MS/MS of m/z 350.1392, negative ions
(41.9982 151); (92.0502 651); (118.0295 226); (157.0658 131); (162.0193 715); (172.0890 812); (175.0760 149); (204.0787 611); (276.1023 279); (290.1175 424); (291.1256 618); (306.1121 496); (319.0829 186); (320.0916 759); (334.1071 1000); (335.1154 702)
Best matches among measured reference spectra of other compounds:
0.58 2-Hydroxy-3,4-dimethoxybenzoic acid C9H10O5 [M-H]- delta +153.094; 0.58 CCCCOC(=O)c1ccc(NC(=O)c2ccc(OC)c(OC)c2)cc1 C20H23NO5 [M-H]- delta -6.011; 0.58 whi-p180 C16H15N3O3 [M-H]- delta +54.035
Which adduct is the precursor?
[M-H]-
Calculate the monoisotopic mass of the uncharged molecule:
351.1471
Which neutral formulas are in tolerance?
C8H24Cl2FN9O (0.0 ppm), C21H21NO4 (-1.7 ppm), C15H30NO2PS2 (+2.6 ppm), C16H24F3NO2S (-4.3 ppm); 31 CHNOPSFCl formulas within 5 ppm
What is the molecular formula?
C21H21NO4
Which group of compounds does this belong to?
Benzenoids > Benzene and substituted derivatives > Anilides
Please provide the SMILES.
CC1(C)C(=O)C(C)(C)c2cc(C(=O)Nc3ccc(C(=O)O)cc3)ccc21
Instrument:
Orbitrap ID-X
CE:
NCE 60%
